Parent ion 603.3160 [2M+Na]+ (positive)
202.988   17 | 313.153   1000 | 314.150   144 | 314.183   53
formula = C16H22N2O3
fragments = 313.153 C16H22N2NaO3+
rdbe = 7
instrument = Bruker timsTOF Pro 2
collision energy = 60 eV
ccs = 243.6
